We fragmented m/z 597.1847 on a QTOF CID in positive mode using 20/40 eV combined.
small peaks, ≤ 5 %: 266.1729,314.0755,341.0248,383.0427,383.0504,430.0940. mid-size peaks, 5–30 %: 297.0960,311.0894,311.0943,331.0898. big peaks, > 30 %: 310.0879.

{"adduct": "[2M+Na]+", "neutral_mass": "287.0980", "formula": "C16H17NO2S"}
